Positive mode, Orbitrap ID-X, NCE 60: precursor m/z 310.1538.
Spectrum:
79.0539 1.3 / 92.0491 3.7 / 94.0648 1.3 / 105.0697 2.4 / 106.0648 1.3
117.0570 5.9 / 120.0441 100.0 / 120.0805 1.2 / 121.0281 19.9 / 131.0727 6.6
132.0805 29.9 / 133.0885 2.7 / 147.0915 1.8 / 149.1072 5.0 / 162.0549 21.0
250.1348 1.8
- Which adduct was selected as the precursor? [M+H]+
- What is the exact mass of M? 309.1477
- What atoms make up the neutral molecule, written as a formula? C18H19N3O2
- Annotated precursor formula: C18H20N3O2+
- Sum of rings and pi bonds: 11
- Can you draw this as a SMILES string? CC(=O)Nc1ccc(C(=O)NCc2ccc(C3CC3)nc2)cc1
